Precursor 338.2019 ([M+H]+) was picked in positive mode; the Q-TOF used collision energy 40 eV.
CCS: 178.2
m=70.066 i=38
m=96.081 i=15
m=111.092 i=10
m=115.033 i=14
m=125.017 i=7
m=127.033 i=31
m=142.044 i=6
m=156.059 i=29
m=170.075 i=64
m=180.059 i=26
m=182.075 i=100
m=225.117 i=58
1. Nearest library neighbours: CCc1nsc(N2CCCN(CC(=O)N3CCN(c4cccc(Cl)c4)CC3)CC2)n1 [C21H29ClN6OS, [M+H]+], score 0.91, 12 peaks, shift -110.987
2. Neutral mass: 337.1936
3. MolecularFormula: C16H27N5OS
4. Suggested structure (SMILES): CCc1nsc(N2CCCN(CC(=O)N(C)CC3CC3)CC2)n1
